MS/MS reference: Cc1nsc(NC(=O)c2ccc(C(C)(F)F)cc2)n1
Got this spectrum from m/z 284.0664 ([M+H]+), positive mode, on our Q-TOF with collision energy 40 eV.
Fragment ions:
strong (>30%): 141.0516 [C8H7F2+] 169.0472
medium (5-30%): 91.0551 101.0393 121.0453 [C8H6F+]
CCS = 163.9
